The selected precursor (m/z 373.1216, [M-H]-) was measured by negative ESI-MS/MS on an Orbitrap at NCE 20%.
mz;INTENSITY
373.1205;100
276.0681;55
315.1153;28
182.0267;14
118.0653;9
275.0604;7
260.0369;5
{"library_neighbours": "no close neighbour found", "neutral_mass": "374.1300", "candidate_formulas": "C14H29Cl2N2O3P (-1.1 ppm), C9H24Cl2N10S (+1.5 ppm), C19H22N2O4S (-3.1 ppm), C11H23FN4O7S (+4.6 ppm); 58 CHNOPSFCl formulas within 5 ppm", "formula": "C19H22N2O4S", "fragments": "315.1153 C17H19N2O2S-; 182.0267 C8H8NO2S-; 118.0653 C8H8N-", "groups": "amide; sulfonamide; benzene ring", "smiles": "C(=O)(COc1ccc(S(=O)(=O)NC(C)c2ccccc2)cc1)NC1CC1"}
